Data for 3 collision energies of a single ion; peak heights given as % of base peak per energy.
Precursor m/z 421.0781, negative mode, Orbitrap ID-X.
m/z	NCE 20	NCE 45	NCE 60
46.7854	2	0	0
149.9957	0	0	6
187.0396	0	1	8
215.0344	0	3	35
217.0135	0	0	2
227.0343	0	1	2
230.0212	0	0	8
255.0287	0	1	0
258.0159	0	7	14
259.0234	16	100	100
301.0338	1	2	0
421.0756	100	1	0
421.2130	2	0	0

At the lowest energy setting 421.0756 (C19H17O11-) is the base peak; at the highest, 259.0234 (C13H7O6-) is.
- Determine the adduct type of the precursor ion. [M-H]-
- Major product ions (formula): 259.0234 C13H7O6-; 258.0159 C13H6O6-; 215.0344 C12H7O4-
- State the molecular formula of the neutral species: C19H18O11
- Structure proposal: o1c2cc(OC3OC(CO)C(O)C(O)C3O)cc(O)c2c(=O)c2c(O)ccc(O)c12
